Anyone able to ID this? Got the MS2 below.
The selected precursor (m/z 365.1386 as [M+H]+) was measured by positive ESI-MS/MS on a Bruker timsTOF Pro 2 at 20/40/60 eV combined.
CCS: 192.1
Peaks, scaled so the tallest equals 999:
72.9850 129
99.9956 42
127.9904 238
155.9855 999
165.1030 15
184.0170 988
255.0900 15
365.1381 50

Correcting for [M+H]+, the parent compound comes out at 365.1386 - 1.0073 = 364.1313 Da.
Within 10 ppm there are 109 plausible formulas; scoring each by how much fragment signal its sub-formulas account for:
C14H22ClFN4O4 -0.1 ppm, 100%
C13H22FN4O5P +0.4 ppm, 100%
C10H21ClN10OS +1.2 ppm, 100%
C15H20N6O3S -1.2 ppm, 100%
C17H21ClN4O3 +3.0 ppm, 100%
Fragments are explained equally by C17H21ClN4O3 and C15H20N6O3S; identified formula C17H21ClN4O3 (+3.0 ppm, RDBE 9).
Product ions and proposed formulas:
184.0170 C8H7ClNO2+, loss of C9H15N3O
155.9855 C6H3ClNO2+, loss of C11H19N3O
127.9904 C5H3ClNO+, loss of C12H19N3O2
99.9956 C4H3ClN+, loss of C13H19N3O3
Likely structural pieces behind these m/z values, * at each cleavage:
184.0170 *C(=O)c1cnc(OCC)c(Cl)c1
155.9855 *Oc1ncc(C(*)=O)cc1Cl
127.9904 *Oc1ncc(*)cc1Cl
We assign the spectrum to 5-chloro-N-[1-(3-cyclopropyl-1,2,4-oxadiazol-5-yl)-2-methylpropyl]-6-ethoxypyridine-3-carboxamide, formula C17H21ClN4O3, SMILES CCOc1ncc(C(=O)NC(c2nc(C3CC3)no2)C(C)C)cc1Cl.
